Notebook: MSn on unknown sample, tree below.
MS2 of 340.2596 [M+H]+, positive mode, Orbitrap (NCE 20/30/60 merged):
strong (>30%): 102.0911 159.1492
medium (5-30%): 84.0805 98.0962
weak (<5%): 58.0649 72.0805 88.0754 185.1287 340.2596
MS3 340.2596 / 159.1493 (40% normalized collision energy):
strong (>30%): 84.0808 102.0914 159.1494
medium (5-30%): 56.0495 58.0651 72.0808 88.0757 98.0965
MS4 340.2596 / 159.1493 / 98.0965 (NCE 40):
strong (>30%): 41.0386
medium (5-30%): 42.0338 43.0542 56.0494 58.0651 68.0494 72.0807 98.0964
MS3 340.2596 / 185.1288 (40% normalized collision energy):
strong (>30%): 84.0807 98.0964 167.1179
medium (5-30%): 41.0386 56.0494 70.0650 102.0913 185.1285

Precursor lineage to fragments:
C18H34N3O3+, minus C10H15NO2 gives C8H19N2O+, minus C2H7NO gives C6H12N+
C18H34N3O3+, minus C9H17NO gives C9H17N2O2+
Write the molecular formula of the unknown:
C18H33N3O3
What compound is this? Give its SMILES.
CC1CN(C(=O)NCC2CCOC3(CCC3)C2)CC(C)N1CCO
